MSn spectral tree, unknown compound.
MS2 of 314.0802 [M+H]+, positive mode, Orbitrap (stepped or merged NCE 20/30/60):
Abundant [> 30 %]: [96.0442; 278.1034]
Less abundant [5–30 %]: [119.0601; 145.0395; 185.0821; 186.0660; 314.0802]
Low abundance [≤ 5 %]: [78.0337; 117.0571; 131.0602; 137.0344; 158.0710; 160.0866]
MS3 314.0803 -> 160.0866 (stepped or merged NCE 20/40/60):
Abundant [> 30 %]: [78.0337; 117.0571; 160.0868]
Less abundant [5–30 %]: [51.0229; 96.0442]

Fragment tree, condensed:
C15H13ClN5O+ -(C6H3ClN2O)-> C9H10N3+
Provide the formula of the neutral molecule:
C15H12ClN5O
Molecular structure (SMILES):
Cc1c(C(=O)Nc2cccnc2Cl)cnn1-c1ccccn1
Name:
N-(2-chloro-3-pyridinyl)-5-methyl-1-(2-pyridinyl)-1H-pyrazole-4-carboxamide
